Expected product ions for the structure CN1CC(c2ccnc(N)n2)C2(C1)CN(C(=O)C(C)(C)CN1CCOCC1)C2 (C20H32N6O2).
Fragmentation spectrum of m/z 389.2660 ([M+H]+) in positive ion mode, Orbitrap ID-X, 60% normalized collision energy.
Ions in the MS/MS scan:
56.049 5 C3H6N+
70.065 8 C4H8N+
72.080 3 C4H10N+
98.060 5 C5H8NO+
100.075 100 C5H10NO+
160.087 3 C9H10N3+
